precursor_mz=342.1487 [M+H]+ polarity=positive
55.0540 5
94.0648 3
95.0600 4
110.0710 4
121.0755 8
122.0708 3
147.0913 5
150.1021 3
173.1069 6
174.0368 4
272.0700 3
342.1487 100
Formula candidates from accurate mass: C18H20ClN5 (+2.1 ppm), C18H22F3NS (-3.2 ppm), C16H16FN7O (+4.1 ppm), C12H21F2N3O6 (+4.6 ppm); 29 CHNOPSFCl formulas within 5 ppm. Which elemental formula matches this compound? C18H20ClN5. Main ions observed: 55.0540 C4H7+. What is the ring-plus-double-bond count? 11. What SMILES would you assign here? Cc1cc(N2CCC(C)CC2)n2nc(-c3ccc(Cl)cc3)nc2n1. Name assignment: 1-[2-(4-CHLOROPHENYL)-5-METHYL-[1,2,4]TRIAZOLO[1,5-A]PYRIMIDIN-7-YL]-4-METHYLPIPERIDINE. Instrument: Orbitrap ID-X. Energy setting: merged NCE 20/60.
